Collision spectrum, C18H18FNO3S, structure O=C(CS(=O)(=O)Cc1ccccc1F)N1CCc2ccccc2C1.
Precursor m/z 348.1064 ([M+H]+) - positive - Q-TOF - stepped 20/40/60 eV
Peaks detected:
dominant (>30%): m/z 109.046 [C7H6F+]
intermediate (5-30%): m/z 83.029 284.145 348.107 [C18H19FNO3S+]
minor (<5%): m/z 117.070 132.082 134.097 142.066 160.076 [C10H10NO+] 174.092 222.059 [C11H12NO2S+]
